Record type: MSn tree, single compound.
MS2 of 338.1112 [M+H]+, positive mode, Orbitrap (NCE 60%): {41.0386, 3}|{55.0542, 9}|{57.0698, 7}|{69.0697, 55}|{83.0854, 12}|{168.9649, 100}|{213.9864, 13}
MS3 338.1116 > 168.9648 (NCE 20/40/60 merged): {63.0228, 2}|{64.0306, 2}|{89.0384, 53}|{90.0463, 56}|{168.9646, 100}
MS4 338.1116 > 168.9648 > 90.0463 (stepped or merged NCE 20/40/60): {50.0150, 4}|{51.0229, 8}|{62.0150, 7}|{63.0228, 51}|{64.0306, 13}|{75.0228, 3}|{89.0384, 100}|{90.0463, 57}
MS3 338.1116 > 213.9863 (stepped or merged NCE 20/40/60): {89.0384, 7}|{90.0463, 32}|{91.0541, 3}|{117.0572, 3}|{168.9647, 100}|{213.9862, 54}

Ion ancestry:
C17H25BrNO+ -(C10H19NO)-> C7H6Br+ -(Br)-> C7H6+
C17H25BrNO+ -(C9H16)-> C8H9BrNO+
1. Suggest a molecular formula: C17H24BrNO
2. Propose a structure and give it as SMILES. C1(NC(=O)Cc2ccc(Br)cc2)CC(C)CC(C)(C)C1
3. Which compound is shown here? 2-(4-bromophenyl)-N-(3,3,5-trimethylcyclohexyl)acetamide
